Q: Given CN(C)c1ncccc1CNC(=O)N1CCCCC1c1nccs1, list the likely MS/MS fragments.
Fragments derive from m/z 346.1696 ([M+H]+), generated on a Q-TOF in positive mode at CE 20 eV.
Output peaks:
mass/charge | Abund (%)
:-: | :-:
178.0980 | 100
169.0798 | 39
135.0921 | 9
84.0813 | 7
346.1700 | 5
123.0919 | 3
195.0588 | 2
CCS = 179.0
